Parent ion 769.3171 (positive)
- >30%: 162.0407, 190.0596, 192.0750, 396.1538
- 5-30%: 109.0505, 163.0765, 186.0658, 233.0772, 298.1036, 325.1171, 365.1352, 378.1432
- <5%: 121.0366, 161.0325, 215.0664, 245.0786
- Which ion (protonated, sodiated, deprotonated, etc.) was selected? [2M+Na]+
- Provide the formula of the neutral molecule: C19H23N3O5
- Structure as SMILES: CC=Cc1ccc(OCC(=O)N(C)CC(=O)Nc2cc(C)on2)c(OC)c1
- Instrument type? Bruker timsTOF Pro 2
- Energy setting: 60 eV
- Collision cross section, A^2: 272.5
